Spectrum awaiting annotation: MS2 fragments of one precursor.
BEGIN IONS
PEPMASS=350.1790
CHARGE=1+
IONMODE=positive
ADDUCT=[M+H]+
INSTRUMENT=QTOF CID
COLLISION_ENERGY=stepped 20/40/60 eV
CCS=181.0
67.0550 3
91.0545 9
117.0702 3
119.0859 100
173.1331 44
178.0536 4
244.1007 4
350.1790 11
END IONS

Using [M+H]+, the arithmetic 350.1790 - 1.0073 gives 349.1717 Da for M.
Of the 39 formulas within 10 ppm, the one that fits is C19H27NO3S (+1.6 ppm, RDBE 7).
Subformula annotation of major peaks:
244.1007 C11H18NO3S+, loss of C8H10
178.0536 C6H12NO3S+, loss of C13H16
173.1331 C13H17+, loss of C6H11NO3S
119.0859 C9H11+, loss of C10H17NO3S
117.0702 C9H9+, loss of C10H19NO3S
91.0545 C7H7+, loss of C12H21NO3S
Interpreted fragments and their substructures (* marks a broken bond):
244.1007 *C1(CNC(=O)C2(S(C)(=O)=O)CCC2)CCC1
178.0536 *NC(=O)C1(S(C)(=O)=O)CCC1
173.1331 *CC1(c2ccc(C)c(C)c2)CCC1
What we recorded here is N-{[1-(3,4-dimethylphenyl)cyclobutyl]methyl}-1-methanesulfonylcyclobutane-1-carboxamide, with formula C19H27NO3S and SMILES Cc1ccc(C2(CNC(=O)C3(S(C)(=O)=O)CCC3)CCC2)cc1C.
